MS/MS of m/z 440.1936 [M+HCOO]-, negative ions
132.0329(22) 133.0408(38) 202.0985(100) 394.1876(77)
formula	C21H25N5O3
fragments	394.1876 C21H24N5O3-, 202.0985 C11H12N3O-, 133.0408 C7H5N2O-
groups	urea, benzene ring, pyridine, piperazine
smiles	c1cc(OC(C)C)ncc1CNC(=O)N1CCN(c2nc3ccccc3o2)CC1
instrument	Bruker timsTOF Pro 2
collision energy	20/40/60 eV combined
ccs	221.8
